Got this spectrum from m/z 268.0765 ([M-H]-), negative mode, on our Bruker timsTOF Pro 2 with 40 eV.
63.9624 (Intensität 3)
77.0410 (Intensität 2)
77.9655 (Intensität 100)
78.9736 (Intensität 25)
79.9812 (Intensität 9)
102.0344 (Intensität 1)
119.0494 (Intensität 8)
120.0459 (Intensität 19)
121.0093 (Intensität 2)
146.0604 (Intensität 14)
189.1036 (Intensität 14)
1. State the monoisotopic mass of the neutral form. 269.0834
2. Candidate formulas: C11H15N3O3S (+1.4 ppm), C8H14ClF2N5O (-6.4 ppm), C13H13F2NO3 (-9.6 ppm); 27 CHNOPSFCl formulas within 10 ppm
3. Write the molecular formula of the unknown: C11H15N3O3S
4. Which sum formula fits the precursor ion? C11H14N3O3S-
5. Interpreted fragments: 120.0459 C7H6NO-; 78.9736 HNO2S-; 77.9655 NO2S-
6. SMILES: NS(=O)(=O)N1CCN(C(=O)c2ccccc2)CC1
